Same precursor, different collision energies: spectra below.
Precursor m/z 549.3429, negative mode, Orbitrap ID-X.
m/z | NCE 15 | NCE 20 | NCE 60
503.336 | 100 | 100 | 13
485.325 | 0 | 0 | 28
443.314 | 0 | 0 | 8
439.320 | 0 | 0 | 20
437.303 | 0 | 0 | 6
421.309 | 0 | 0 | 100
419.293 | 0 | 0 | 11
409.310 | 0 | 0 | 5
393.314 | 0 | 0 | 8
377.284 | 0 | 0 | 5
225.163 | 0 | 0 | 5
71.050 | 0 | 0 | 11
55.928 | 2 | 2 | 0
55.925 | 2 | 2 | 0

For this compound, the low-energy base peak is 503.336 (C30H47O6-) and the high-energy base peak is 421.309 (C29H41O2-).
Question: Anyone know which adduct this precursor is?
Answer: [M+HCOO]-
Question: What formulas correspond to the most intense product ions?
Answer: 503.336 C30H47O6-, 485.325 C30H45O5-, 439.320 C29H43O3-, 421.309 C29H41O2-, 419.293 C29H39O2-, 71.050 C4H7O-
Question: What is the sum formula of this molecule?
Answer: C30H48O6
Question: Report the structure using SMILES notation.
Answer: CC1CCC2(C(=O)O)CCC3(C)C(=CCC4C5(C)C(O)C(O)C(O)C(C)(C)C5CCC43C)C2C1(C)O
